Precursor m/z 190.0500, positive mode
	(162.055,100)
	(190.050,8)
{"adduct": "[M+H]+", "formula": "C10H7NO3", "precursor_ion": "C10H8NO3+", "np_class": "Alkaloids > Anthranilic acid alkaloids > Acridone alkaloids", "smiles": "O=C(O)c1cc(=O)c2ccccc2[nH]1", "name": "kynurenic acid", "reported_from": "Homo sapiens, Ephedra pachyclada, Ephedra transitoria and 11 more", "instrument": "Orbitrap ID-X", "collision_energy": "NCE 30%"}
